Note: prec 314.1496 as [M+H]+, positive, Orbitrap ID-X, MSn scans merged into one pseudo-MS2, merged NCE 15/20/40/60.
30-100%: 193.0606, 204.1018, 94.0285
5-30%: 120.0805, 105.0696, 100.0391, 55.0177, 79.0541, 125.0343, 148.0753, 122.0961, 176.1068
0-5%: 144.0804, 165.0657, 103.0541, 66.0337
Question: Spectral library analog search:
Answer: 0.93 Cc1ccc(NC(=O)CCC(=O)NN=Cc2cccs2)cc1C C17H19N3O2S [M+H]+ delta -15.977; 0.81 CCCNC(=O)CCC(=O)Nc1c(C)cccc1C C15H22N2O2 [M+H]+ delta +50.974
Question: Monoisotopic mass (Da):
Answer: 313.1426
Question: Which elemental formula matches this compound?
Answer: C17H19N3O3
Question: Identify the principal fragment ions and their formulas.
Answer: 204.1018 C12H14NO2+, 193.0606 C9H9N2O3+, 120.0805 C8H10N+, 105.0696 C8H9+, 94.0285 C5H4NO+
Question: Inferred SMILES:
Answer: Cc1ccc(NC(=O)CCC(=O)NN=Cc2ccco2)c(C)c1
